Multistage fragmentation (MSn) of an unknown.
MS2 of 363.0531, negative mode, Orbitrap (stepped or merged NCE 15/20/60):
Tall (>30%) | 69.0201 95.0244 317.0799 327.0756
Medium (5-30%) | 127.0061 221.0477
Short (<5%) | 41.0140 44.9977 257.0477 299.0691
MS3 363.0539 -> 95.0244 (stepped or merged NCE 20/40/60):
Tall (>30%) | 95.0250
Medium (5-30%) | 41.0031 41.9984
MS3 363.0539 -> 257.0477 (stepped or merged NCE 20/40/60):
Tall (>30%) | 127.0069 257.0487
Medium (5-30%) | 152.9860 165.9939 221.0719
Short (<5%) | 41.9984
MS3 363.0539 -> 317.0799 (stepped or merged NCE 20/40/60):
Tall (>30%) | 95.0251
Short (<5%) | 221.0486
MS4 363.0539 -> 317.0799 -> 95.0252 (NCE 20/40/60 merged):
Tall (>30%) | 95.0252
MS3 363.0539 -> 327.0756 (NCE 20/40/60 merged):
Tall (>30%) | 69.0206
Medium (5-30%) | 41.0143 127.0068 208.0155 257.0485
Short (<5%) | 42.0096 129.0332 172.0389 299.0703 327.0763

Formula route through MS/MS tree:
C15H13Cl2N6O- -(ClH)-> C15H12ClN6O-
Adduct	[M+Cl]-
Formula	C15H13ClN6O
Smiles	O=C(Nc1ccc(Cl)cn1)C(Cc1ccccc1)n1cnnn1
